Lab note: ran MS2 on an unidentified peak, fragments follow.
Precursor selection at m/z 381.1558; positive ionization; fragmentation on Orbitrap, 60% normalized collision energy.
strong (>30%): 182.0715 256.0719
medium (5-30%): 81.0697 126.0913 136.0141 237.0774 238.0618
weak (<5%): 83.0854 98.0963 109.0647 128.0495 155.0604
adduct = [M+H]+
formula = C20H20N4O4
smiles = O=C(NC1CCCCC1C(=O)O)c1c[nH]n2c(=O)cc(-c3ccccc3)nc12
